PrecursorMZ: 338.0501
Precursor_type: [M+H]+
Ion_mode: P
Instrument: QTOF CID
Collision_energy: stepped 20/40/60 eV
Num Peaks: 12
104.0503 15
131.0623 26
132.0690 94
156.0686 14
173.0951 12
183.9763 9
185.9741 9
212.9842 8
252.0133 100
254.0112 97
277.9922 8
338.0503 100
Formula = C14H16BrN3O2
Smiles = COCCC(=O)Nc1cc(C)nn1-c1cccc(Br)c1
Name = N-[1-(3-bromophenyl)-3-methyl-1H-pyrazol-5-yl]-3-methoxypropanamide
